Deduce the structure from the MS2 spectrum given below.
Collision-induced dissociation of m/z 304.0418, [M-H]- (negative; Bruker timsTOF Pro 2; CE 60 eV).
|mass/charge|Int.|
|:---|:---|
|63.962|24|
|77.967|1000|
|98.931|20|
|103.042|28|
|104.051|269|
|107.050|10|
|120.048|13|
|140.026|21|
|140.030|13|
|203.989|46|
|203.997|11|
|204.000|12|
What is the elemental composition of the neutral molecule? C12H16ClNO4S. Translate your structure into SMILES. N(C(C(=O)O)C(C)C)S(=O)(=O)c1cccc(C)c1Cl.
